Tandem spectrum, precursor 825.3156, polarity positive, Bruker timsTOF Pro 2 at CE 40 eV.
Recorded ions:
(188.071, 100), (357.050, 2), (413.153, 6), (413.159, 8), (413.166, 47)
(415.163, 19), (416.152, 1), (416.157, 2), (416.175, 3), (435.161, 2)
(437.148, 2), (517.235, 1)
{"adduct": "[2M+H]+", "formula": "C23H25ClN2O3", "smiles": "CN1C(=O)CCc2cc(C(=O)NCC3(c4ccc(Cl)cc4)CCOCC3)ccc21"}
